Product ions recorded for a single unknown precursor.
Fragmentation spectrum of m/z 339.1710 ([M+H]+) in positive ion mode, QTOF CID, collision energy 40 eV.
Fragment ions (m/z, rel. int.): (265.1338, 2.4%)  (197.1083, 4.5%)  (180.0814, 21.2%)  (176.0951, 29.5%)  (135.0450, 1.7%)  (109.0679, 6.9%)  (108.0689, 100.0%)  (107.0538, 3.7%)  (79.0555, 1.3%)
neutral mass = 338.1630
precursor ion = C20H23N2O3+
fragments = 197.1083 C13H13N2+, 180.0814 C13H10N+, 176.0951 C10H12N2O+, 108.0689 C6H8N2+
formula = C20H22N2O3
rdbe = 11
groups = ester; amide; aniline nitrogen; benzene ring
smiles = C(Nc1ccc(NC(=O)C2CC2)cc1)(C(=O)OCC)c1ccccc1
